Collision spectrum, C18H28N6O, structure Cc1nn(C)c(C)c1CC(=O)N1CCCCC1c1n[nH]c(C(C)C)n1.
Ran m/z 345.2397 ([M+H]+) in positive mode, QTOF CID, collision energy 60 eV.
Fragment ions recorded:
82.0657 (0.03) C5H8N+; 84.0812 (0.13) C5H10N+; 96.0560 (0.02) C4H6N3+; 97.0640 (0.04) C6H9O+; 112.0879 (0.28) C5H10N3+; 123.0926 (1.00) C7H11N2+; 151.0876 (0.02) C8H11N2O+; 178.1347 (0.04) C10H16N3+
CCS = 189.9
